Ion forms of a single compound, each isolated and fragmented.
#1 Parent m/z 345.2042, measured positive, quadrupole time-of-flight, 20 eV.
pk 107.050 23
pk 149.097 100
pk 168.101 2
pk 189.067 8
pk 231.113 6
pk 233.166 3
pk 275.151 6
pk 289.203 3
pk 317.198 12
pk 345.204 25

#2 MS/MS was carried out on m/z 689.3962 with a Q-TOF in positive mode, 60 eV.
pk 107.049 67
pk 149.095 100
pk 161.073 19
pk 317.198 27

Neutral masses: 344.1969 from 345.2042 as [M+H]+; 344.1945 from 689.3962 as [2M+H]+.
Candidate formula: C17H24N6O2
Q: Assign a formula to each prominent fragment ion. from the [M+H]+ precursor, 233.166 C14H21N2O+, 231.113 C13H15N2O2+, 149.097 C10H13O+, 107.050 C7H7O+
Compound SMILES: CC(C)Oc1cccc(CN2CCN(C(=O)Cn3cnnn3)CC2)c1
